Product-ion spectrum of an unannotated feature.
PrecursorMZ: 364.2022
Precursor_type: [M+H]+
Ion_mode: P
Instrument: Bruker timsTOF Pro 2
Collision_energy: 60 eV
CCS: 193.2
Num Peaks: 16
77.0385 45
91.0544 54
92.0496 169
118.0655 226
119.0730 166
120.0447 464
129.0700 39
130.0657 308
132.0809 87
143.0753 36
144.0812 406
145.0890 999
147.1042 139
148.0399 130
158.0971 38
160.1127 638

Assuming [M+H]+, what neutral mass results? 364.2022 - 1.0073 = 363.1949 Da.
Candidates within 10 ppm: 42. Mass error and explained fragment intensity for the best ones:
C22H25N3O2 +0.7 ppm, 99%
C19H26FN3O3 -2.5 ppm, 100%
C20H30NO3P -3.9 ppm, 99%
C21H30ClNO2 -4.4 ppm, 99%
C19H29N3O2S -8.6 ppm, 99%
Tied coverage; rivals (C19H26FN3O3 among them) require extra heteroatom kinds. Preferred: C22H25N3O2, +0.7 ppm, RDBE 12.
What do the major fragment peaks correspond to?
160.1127 C11H14N+, loss of C11H12N2O2
145.0890 C10H11N+, loss of C12H15N2O2
144.0812 C10H10N+, loss of C12H16N2O2
130.0657 C9H8N+, loss of C13H18N2O2
120.0447 C7H6NO+, loss of C15H20N2O
The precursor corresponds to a C22H25N3O2 species with structure O=C(CNc1cccc2c1CCCC2)Nc1ccccc1C(=O)NC1CC1.
Alternative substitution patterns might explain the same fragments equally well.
